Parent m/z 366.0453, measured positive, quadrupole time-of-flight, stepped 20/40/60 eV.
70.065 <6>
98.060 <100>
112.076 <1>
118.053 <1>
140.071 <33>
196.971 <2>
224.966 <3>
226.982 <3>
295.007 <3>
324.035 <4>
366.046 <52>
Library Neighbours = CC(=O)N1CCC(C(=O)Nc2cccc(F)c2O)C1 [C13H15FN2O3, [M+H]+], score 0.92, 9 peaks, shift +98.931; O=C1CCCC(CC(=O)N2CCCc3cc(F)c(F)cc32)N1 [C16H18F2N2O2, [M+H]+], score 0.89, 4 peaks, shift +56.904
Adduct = [M+H]+
Neutral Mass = 365.0375
Formula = C15H16BrN3O3
Smiles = CC(=O)N1CCC(C(=O)N2CC(=O)Nc3ccc(Br)cc32)C1
